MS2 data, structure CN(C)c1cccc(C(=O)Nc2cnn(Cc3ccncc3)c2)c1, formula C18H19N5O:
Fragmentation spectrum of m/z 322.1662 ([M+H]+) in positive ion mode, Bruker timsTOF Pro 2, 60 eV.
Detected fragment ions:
**minor (up to 5%)** 65.0393
**intermediate (5 to 30%)** 148.0750 [C9H10NO+],146.0715,131.0607 [C8H7N2+],119.0739 [C8H9N+],118.0651 [C8H8N+],107.0733 [C7H9N+],106.0646 [C7H8N+],104.0499 [C7H6N+],103.0545 [C8H7+],93.0701,92.0621
**dominant (over 30%)** 120.0812 [C8H10N+],105.0575 [C7H7N+],93.0573 [C6H7N+],92.0497 [C6H6N+],91.0545 [C7H7+],80.0496 [C5H6N+],79.0544 [C6H7+],77.0390 [C6H5+]
Ion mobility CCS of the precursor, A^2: 193.9
